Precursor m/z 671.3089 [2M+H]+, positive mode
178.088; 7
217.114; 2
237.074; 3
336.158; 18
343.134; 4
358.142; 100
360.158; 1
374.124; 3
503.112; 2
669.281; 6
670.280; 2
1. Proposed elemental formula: C21H21NO3
2. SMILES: O=C(O)C1CCN(C(=O)Cc2ccc3c(c2)CCC3)c2ccccc21
3. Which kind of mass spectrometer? Bruker timsTOF Pro 2
4. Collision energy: 20/40/60 eV combined
5. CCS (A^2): 241.1
